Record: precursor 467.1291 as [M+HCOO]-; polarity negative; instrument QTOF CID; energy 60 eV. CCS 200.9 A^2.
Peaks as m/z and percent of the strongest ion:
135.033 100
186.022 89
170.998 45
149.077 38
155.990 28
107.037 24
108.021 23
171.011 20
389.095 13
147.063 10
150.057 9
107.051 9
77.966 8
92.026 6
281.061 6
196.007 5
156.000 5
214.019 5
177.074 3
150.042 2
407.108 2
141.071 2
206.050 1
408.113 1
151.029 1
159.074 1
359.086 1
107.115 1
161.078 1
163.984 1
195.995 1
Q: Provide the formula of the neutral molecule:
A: C20H23FN2O5S
Q: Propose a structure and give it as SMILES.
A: COc1ccc(S(=O)(=O)N2CCC(CO)(Cc3ccc(F)cc3)C2)cc1C(N)=O
